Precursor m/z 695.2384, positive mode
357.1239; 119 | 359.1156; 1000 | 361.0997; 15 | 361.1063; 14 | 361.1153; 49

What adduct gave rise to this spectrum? [2M+Na]+. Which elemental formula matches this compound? C15H20N4O3S. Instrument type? Bruker timsTOF Pro 2. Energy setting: 20 eV. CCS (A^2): 257.8.
